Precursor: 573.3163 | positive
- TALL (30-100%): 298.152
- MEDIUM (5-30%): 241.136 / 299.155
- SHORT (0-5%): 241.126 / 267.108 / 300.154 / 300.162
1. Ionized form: [2M+Na]+
2. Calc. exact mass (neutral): 275.1634
3. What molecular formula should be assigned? C15H21N3O2
4. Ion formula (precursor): C30H42N6NaO4+
5. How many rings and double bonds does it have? 7
6. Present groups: amide; urea; benzene ring
7. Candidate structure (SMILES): CNC(=O)NC(C)(C)C(=O)Nc1ccc2c(c1)CCC2
8. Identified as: N-(2,3-dihydro-1H-inden-5-yl)-2-methyl-2-[(methylcarbamoyl)amino]propanamide
9. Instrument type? Bruker timsTOF Pro 2
10. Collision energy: 40 eV
11. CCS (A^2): 237.1
